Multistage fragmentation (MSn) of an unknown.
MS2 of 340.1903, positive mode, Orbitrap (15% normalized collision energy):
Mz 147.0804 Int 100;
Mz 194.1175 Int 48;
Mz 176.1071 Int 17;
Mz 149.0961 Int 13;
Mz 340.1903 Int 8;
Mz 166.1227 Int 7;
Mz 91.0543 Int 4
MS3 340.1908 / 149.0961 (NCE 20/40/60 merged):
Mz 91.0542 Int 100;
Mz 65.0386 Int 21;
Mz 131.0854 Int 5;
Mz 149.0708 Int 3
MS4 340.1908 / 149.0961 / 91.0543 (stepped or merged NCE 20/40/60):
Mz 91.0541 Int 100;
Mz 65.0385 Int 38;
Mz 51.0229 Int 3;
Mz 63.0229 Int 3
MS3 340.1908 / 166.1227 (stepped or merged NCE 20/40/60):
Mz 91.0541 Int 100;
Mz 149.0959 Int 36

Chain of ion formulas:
C21H26NO3+, minus C11H13NO2 gives C10H13O+, minus C3H6O gives C7H7+
C21H26NO3+, minus C11H10O2 gives C10H16NO+
{"adduct": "[M+H]+", "formula": "C21H25NO3", "smiles": "c1ccccc1CCC(C)(O)C(=O)NC1CCCOc2ccccc21"}
